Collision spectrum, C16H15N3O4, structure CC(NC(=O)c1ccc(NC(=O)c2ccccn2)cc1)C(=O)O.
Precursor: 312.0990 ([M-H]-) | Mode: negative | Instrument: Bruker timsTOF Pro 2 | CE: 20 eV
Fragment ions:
197.072:42 = C12H9N2O-;227.082:2 = C13H11N2O2-;240.113:9 = C14H14N3O-;268.109:100 = C15H14N3O2-;312.099:80 = C16H14N3O4-
